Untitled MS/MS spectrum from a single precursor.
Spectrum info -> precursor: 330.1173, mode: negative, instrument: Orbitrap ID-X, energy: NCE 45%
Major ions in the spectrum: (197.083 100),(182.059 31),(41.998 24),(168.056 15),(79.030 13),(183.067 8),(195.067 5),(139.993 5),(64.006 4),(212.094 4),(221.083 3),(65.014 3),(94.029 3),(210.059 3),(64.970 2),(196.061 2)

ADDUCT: [M-H]-
FORMULA: C16H15F2N5O
SMILES: Cn1nc(-c2ccccc2)c2c(NC(=O)C3CC3C(F)F)[nH]nc21
